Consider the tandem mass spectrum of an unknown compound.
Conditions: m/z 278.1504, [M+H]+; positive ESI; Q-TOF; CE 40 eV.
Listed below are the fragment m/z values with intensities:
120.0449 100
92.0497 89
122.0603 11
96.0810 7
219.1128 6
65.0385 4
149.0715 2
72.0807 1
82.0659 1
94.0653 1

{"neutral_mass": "277.1426", "precursor_ion": "C14H20N3O3+", "fragments": "219.1128 C12H15N2O2+, 122.0603 C7H8NO+, 120.0449 C7H6NO+, 96.0810 C6H10N+, 92.0497 C6H6N+", "formula": "C14H19N3O3", "rdbe": "7", "groups": "amide; alcohol; pyridine; piperidine", "smiles": "Cc1cncc(C(=O)N2CCCC(O)(CC(N)=O)C2)c1"}
